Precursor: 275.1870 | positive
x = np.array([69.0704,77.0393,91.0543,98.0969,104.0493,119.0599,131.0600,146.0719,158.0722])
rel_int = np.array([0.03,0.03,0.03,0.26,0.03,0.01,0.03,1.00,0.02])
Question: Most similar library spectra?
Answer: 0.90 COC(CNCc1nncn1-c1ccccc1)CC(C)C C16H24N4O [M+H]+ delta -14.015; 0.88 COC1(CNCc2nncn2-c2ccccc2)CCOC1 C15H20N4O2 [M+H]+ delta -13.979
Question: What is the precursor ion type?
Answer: [M+H]+
Question: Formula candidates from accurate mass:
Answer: C15H22N4O (+1.3 ppm), C13H27N2O2P (-4.7 ppm), C14H27ClN2O (-5.4 ppm), C10H22F4N4 (+6.1 ppm), C14H26O5 (+6.2 ppm); 8 CHNOPSFCl formulas within 10 ppm
Question: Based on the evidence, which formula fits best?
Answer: C15H22N4O
Question: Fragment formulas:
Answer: 146.0719 C8H8N3+; 98.0969 C6H12N+; 77.0393 C6H5+; 69.0704 C5H9+
Question: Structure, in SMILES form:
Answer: C(C)(CC)(CNCc1nncn1-c1ccccc1)OC
Question: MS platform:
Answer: Bruker timsTOF Pro 2
Question: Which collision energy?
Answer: 40 eV
Question: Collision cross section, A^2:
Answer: 165.3
